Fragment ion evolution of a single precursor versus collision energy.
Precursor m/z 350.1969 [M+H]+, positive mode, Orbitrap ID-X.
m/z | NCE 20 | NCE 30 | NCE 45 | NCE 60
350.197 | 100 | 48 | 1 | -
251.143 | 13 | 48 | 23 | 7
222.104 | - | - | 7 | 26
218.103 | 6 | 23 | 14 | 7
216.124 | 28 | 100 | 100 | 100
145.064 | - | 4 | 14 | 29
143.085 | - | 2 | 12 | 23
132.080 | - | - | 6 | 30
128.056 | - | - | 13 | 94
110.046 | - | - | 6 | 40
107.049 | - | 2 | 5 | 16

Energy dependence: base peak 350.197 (C20H24N5O+) at low CE -> 216.124 (C11H14N5+) at high CE.
Major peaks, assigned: 251.143 C18H19O+; 218.103 C10H12N5O+; 216.124 C11H14N5+; 145.064 C10H9O+; 143.085 C11H11+; 132.080 C9H10N+; 110.046 C3H4N5+; 107.049 C7H7O+
Write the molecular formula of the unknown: C20H23N5O
Proposed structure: C1(c2ccccc2OC)CC(c2ccc(CC)cc2)Nc2nc(N)nn21
Annotated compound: 5-(4-ethylphenyl)-7-(2-methoxyphenyl)-4,5,6,7-tetrahydro[1,2,4]triazolo[1,5-a]pyrimidin-2-ylamine
